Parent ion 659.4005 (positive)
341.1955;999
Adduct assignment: [2M+Na]+. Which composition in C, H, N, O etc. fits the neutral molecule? C17H26N4O2. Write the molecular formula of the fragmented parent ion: C34H52N8NaO4+. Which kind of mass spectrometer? Bruker timsTOF Pro 2. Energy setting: 60 eV. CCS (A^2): 240.8.
